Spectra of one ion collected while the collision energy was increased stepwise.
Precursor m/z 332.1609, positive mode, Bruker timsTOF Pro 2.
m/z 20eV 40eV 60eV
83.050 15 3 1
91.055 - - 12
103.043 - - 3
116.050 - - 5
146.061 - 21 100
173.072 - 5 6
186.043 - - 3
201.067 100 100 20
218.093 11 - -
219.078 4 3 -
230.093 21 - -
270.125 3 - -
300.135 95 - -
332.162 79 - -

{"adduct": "[M+H]+", "fragments": "300.135 C16H18N3O3+, 230.093 C12H12N3O2+, 218.093 C11H12N3O2+, 201.067 C11H9N2O2+, 91.055 C7H7+, 83.050 C5H7O+", "formula": "C17H21N3O4", "smiles": "n1[nH]c(C(=O)NC2COCCC2OC)cc1-c1ccc(OC)cc1", "name": "rac-N-[(3R,4R)-4-methoxyoxan-3-yl]-3-(4-methoxyphenyl)-1H-pyrazole-5-carboxamide"}
